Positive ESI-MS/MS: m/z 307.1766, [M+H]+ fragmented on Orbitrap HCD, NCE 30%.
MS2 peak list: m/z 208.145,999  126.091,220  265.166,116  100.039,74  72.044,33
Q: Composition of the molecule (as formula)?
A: C15H22N4O3
Q: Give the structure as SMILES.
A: CC(=O)NCC(=O)N1CCCC(Cc2nc(C3CC3)no2)C1
